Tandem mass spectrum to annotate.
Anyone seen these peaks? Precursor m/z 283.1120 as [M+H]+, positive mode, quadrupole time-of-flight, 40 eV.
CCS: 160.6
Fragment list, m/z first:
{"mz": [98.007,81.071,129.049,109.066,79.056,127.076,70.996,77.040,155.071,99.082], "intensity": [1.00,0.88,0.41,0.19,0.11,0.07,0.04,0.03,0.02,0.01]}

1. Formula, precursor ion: C13H19N2O3S+
2. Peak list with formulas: 129.049 C5H9N2S+; 127.076 C7H11O2+; 109.066 C7H9O+; 98.007 C4H4NS+; 81.071 C6H9+; 79.056 C6H7+
3. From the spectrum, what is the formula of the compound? C13H18N2O3S
4. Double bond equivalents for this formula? 6
5. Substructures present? carboxylic acid; amide; thiazole
6. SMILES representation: C1CCC(C(=O)O)CC1C(=O)N(C)Cc1cscn1
